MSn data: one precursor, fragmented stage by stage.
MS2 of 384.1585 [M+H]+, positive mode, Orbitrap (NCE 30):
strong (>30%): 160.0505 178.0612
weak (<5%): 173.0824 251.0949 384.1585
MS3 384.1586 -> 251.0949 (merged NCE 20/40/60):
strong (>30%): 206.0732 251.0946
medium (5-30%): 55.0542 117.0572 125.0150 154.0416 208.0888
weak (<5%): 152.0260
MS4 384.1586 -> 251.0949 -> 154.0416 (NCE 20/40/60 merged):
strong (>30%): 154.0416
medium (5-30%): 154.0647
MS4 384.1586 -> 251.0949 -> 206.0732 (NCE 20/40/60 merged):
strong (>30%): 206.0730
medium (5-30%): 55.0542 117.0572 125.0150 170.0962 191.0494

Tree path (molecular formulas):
C20H23ClN5O+ -(C7H7N3)-> C13H16ClN2O+ -(C5H7NO)-> C8H9ClN+
C20H23ClN5O+ -(C7H7N3)-> C13H16ClN2O+ -(CH3NO)-> C12H13ClN+
{"formula": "C20H22ClN5O", "name": "N-{[1-(5-chloro-2-methylphenyl)pyrrolidin-3-yl]methyl}-2-methylpyrazolo[1,5-a]pyrimidine-3-carboxamide", "smiles": "Cc1ccc(Cl)cc1N1CCC(CNC(=O)c2c(C)nn3cccnc23)C1"}
